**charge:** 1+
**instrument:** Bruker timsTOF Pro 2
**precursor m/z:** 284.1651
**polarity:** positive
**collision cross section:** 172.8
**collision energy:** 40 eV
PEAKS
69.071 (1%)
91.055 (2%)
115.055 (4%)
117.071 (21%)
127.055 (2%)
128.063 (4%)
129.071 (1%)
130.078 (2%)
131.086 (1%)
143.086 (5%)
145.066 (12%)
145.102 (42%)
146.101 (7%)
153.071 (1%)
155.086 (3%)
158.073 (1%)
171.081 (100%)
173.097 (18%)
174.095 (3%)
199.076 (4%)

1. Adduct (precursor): [M+H]+
2. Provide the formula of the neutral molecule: C18H21NO2
3. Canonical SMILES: O=C(Cc1coc2cc3c(cc12)CCC3)NC1CCCC1
4. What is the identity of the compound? N-cyclopentyl-2-{5H,6H,7H-indeno[5,6-b]furan-3-yl}acetamide
